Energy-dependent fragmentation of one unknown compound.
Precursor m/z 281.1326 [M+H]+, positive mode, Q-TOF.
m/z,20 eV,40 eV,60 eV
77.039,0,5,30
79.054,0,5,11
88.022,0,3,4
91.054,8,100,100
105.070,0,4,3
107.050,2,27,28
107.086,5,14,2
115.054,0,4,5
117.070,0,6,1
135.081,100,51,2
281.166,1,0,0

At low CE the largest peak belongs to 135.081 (C9H11O+); by high CE, 91.054 (C7H7+) is largest.
Q: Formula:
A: C14H20N2O2S
Q: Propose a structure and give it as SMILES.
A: CCOc1ccccc1CN(C)C(=O)C1CSCN1
